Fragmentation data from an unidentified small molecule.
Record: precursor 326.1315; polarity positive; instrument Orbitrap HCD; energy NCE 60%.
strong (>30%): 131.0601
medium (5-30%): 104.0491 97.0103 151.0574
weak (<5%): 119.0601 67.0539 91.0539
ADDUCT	[M+H]+
FORMULA	C18H19N3OS
SMILES	O=C(NCc1cnn2ccccc12)C1(c2cccs2)CCCC1
